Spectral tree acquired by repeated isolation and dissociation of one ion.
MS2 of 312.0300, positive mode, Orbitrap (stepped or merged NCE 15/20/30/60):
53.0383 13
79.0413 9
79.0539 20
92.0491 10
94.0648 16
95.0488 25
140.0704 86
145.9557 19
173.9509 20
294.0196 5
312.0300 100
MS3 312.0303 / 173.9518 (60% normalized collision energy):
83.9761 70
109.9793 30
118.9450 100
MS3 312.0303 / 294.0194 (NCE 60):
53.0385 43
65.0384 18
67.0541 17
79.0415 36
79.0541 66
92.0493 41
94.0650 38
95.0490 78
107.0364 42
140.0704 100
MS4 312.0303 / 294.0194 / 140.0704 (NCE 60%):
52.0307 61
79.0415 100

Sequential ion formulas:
C13H12Cl2N3O2+, minus C7H10N2O gives C6H2Cl2NO+
C13H12Cl2N3O2+, minus H2O gives C13H10Cl2N3O+
Q: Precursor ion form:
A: [M+H]+
Q: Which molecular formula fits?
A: C13H11Cl2N3O2
Q: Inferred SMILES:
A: c1ncc(Cl)c(C(=O)NCc2cccc(OC)n2)c1Cl
